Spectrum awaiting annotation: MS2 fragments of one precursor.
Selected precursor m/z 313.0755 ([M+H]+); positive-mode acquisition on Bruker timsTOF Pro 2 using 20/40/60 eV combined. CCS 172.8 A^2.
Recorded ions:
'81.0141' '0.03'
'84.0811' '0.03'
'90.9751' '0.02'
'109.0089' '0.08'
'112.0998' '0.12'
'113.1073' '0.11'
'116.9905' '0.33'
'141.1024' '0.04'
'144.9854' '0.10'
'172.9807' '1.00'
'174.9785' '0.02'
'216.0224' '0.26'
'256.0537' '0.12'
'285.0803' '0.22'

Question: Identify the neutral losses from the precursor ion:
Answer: CO (carbon monoxide) to 285.0803
Question: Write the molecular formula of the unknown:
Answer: C14H14ClFN2O3
Question: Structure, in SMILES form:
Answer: c1(F)cc(C(=O)N2CCN(C3CC3)C(=O)C2)cc(Cl)c1O
Question: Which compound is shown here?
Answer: 4-(3-chloro-5-fluoro-4-hydroxybenzoyl)-1-cyclopropylpiperazin-2-one
